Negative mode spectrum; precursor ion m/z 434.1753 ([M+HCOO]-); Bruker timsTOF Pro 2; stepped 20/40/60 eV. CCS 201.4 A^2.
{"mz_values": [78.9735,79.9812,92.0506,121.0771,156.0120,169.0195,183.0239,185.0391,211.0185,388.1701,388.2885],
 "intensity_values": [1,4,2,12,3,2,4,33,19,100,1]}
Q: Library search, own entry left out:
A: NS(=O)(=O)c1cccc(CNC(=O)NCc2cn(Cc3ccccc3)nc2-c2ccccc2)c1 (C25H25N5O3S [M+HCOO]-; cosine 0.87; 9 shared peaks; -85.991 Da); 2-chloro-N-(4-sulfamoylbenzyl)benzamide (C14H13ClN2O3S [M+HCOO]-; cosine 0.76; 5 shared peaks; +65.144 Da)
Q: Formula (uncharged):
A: C20H27N3O3S
Q: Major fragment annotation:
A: 388.1701 C20H26N3O3S-, 211.0185 C8H7N2O3S-, 185.0391 C7H9N2O2S-, 121.0771 C7H9N2-, 79.9812 H2NO2S-
Q: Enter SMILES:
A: CC(C)C(CNC(=O)NCc1cccc(S(N)(=O)=O)c1)Cc1ccccc1
